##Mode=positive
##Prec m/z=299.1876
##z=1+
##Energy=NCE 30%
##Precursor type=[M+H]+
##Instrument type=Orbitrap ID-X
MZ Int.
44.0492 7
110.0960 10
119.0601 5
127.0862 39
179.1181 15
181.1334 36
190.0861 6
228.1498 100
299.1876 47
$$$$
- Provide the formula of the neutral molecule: C17H22N4O
- Resolved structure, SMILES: C1CC(c2c[nH]c3ncccc23)CCN1C1CCN(C)C1=O
